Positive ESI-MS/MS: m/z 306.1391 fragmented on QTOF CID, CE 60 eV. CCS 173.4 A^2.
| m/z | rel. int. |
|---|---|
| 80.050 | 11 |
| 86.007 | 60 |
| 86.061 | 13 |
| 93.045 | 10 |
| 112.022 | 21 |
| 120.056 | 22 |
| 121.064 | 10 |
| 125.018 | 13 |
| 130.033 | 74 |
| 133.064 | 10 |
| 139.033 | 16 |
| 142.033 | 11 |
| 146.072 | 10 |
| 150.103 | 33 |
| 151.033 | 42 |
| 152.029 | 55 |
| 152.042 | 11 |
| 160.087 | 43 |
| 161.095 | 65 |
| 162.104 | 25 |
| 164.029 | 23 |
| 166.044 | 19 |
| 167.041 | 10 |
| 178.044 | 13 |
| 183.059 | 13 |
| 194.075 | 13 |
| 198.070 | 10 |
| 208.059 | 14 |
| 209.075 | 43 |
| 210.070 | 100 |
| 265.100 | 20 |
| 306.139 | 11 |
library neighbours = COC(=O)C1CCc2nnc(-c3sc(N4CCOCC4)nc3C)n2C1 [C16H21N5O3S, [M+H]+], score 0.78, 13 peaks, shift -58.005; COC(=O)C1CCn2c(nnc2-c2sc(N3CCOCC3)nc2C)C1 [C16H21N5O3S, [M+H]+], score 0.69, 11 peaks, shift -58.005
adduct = [M+H]+
neutral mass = 305.1310
formula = C14H19N5OS
name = 4-(4-methyl-5-{5H,6H,7H,8H-[1,2,4]triazolo[4,3-a]pyridin-3-yl}-1,3-thiazol-2-yl)morpholine
smiles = Cc1nc(N2CCOCC2)sc1-c1nnc2n1CCCC2
